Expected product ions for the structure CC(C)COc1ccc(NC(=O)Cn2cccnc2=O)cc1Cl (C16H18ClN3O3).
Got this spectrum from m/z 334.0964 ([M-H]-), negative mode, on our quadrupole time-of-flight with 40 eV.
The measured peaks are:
S [>30%]: 167.9856 [C7H3ClNO2-]. M [5-30%]: 109.0398 [C5H5N2O-]	82.0297. W [<5%]: 95.0250 [C4H3N2O-]	81.0214.
Collision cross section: 186.4
